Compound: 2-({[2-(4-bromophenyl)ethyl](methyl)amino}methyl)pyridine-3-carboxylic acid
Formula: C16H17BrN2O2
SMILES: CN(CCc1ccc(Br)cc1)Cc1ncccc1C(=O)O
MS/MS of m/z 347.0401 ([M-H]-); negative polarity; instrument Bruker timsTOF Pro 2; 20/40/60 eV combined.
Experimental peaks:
s (above 30% of base peak): [78.9193 [Br-]	347.0409 [C16H16BrN2O2-]]
m (5-30%): [78.0349 [C5H4N-]	119.0615 [C7H7N2-]	121.0766 [C7H9N2-]	180.9654 [C8H6Br-]]
CCS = 174.4
